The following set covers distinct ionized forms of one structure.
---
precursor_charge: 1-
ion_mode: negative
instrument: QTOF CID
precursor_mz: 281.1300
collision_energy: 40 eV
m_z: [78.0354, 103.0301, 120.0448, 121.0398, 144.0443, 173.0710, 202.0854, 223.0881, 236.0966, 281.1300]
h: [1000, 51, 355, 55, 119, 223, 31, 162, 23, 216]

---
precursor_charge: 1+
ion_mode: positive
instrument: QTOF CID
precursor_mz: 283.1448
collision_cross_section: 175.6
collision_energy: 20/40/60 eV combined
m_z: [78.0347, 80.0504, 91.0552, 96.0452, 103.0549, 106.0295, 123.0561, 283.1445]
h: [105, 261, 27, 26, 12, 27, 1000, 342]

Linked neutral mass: 282.1373 from 281.1300 as [M-H]-; 282.1375 from 283.1448 as [M+H]+
Q: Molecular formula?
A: C17H18N2O2
Q: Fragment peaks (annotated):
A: from the [M+H]+ precursor, 123.0561 C6H7N2O+; 80.0504 C5H6N+; 78.0347 C5H4N+
Q: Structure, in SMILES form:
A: O=C(NC1(c2ccccc2)CCOCC1)c1cccnc1
